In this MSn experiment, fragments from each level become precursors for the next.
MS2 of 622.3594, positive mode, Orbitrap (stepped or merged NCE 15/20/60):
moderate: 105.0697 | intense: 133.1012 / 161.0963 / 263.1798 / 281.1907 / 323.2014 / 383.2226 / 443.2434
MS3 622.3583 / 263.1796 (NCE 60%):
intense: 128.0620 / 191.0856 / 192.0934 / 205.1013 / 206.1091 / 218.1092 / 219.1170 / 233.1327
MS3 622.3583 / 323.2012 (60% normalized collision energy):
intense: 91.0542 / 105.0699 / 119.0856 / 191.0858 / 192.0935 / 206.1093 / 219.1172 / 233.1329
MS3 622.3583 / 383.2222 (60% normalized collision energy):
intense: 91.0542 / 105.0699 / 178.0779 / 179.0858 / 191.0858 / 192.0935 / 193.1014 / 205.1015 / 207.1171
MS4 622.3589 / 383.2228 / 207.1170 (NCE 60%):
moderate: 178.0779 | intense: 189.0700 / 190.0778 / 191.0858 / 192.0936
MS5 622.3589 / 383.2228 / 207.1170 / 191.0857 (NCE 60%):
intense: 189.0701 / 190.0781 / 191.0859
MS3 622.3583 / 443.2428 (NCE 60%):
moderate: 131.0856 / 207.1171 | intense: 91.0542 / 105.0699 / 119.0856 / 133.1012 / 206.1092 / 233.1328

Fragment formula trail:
C33H52NO10+, minus C11H25NO8 gives C22H27O2+
C33H52NO10+, minus C9H21NO6 gives C24H31O4+
C33H52NO10+, minus C7H17NO4 gives C26H35O6+
{"adduct": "[M+NH4]+", "formula": "C33H48O10", "np_class": "Terpenoids / Diterpenoids", "smiles": "C=C1C(OC(C)=O)CCC2(C)C(OC(C)=O)C(OC(C)=O)C3=C(C)CC(OC(=O)C(C)CC)C(C(OC(C)=O)C12)C3(C)C", "reported_from": "Taxus wallichiana"}
